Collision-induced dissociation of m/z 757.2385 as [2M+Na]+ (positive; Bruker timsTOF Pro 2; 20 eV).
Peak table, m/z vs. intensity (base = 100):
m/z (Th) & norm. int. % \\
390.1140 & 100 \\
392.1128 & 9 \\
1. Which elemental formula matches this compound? C21H21NO3S
2. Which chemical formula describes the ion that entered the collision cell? C42H42N2NaO6S2+
3. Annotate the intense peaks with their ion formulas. 390.1140 C21H21NNaO3S+
